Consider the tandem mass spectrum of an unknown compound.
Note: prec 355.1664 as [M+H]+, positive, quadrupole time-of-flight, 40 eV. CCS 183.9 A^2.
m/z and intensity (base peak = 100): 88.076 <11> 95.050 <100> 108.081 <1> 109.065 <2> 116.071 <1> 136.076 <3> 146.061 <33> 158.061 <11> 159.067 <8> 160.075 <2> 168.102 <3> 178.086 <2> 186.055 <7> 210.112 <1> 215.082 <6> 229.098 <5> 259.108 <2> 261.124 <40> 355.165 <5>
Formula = C20H22N2O4
Smiles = COCCN(Cc1ccc(C)o1)C(=O)Cn1ccc(=O)c2ccccc21
